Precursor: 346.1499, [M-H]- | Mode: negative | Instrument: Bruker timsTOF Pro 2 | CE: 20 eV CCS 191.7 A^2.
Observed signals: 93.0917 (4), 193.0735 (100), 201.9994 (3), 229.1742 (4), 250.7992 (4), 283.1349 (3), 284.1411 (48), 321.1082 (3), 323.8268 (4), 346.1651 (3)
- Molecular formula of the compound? C14H20F3N5O2
- m/z 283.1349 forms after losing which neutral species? CH2FNO
- Translate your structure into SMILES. O=C(NCc1nnc(C2CCCO2)[nH]1)N1CCCC(C(F)(F)F)C1
